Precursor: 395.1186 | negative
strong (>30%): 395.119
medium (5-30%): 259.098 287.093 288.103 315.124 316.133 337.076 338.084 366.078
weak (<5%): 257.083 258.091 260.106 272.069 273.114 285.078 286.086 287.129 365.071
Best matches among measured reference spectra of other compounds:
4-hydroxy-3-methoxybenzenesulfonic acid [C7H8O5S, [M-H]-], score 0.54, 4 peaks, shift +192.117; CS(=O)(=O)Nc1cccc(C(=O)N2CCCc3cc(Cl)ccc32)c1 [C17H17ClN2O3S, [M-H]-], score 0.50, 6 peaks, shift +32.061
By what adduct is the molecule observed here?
[M-H]-
Top-ranked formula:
C20H20N4O3S
Annotated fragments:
337.076 C17H13N4O2S-; 316.133 C19H16N4O-; 315.124 C19H15N4O-
Inferred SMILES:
CCN1C(=O)CCc2cc(Nc3ncnc4ccc(S(C)(=O)=O)cc34)ccc21
Compound:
1-ethyl-6-[(6-methanesulfonylquinazolin-4-yl)amino]-1,2,3,4-tetrahydroquinolin-2-one
Instrument:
Bruker timsTOF Pro 2
Collision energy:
stepped 20/40/60 eV
Collision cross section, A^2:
203.4
